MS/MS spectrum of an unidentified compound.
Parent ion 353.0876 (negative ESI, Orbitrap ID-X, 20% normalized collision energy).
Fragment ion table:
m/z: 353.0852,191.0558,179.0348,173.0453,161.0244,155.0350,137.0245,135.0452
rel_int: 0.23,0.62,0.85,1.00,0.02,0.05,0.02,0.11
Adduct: [M-H]-
Formula: C16H18O9
Smiles: O=C(C=Cc1ccc(O)c(O)c1)OC1C(O)CC(O)(C(=O)O)CC1O
